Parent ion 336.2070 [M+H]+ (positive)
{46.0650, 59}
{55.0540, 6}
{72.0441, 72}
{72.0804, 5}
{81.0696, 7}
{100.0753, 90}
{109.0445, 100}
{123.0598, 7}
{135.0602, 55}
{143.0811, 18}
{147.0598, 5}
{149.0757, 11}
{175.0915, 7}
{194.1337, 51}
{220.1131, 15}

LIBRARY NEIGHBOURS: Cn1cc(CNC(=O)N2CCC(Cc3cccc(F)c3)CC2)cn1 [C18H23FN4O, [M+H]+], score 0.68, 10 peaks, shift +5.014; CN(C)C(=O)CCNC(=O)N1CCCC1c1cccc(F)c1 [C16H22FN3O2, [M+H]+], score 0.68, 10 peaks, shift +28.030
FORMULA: C18H26FN3O2
FRAGMENTS: 220.1131 C13H15FNO+; 194.1337 C12H17FN+; 143.0811 C6H11N2O2+; 135.0602 C9H8F+; 109.0445 C7H6F+; 100.0753 C5H10NO+; 72.0441 C3H6NO+; 46.0650 C2H8N+
DIAGNOSTIC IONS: 109.0445 = fluorobenzyl
SMILES: CN(C)C(=O)CCNC(=O)N1CCC(Cc2cccc(F)c2)CC1
INSTRUMENT: Orbitrap ID-X
COLLISION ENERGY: 60% (normalized)
